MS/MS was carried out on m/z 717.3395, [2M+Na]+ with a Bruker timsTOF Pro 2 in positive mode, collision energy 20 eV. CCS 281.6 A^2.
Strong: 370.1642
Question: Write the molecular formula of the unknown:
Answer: C20H21N5O
Question: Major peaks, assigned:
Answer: 370.1642 C20H21N5NaO+
